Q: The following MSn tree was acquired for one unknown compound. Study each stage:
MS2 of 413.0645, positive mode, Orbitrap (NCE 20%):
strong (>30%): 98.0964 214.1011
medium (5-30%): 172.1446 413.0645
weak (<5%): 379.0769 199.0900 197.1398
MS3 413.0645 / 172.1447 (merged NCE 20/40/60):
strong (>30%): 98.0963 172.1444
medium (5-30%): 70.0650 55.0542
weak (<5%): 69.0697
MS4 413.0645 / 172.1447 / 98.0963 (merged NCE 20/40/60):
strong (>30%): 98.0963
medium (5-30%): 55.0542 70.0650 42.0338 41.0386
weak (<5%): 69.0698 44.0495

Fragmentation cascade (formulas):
C16H22BrN4O2S+, minus C8H4BrNOS gives C8H18N3O+, minus C2H6N2O gives C6H12N+
Question: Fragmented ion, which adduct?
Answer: [M+H]+
Question: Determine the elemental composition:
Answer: C16H21BrN4O2S
Question: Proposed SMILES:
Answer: O=C(CCN1CCCCC1)NNC(=S)NC(=O)c1ccc(Br)cc1
